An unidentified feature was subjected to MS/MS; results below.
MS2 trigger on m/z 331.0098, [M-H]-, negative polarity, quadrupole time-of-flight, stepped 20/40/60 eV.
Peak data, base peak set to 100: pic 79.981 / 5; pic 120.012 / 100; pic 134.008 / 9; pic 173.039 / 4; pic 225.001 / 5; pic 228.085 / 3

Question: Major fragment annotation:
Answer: 225.001 C8H6ClN4S-; 120.012 C3H6NO2S-; 79.981 H2NO2S-
Question: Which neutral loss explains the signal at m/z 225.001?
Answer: C3H6O2S
Question: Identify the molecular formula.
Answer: C11H13ClN4O2S2
Question: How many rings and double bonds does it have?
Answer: 7
Question: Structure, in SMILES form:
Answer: n1nn(Cc2ccc(Cl)s2)cc1CNS(=O)(=O)C1CC1
Question: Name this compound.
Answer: N-({1-[(5-chlorothiophen-2-yl)methyl]-1H-1,2,3-triazol-4-yl}methyl)cyclopropanesulfonamide
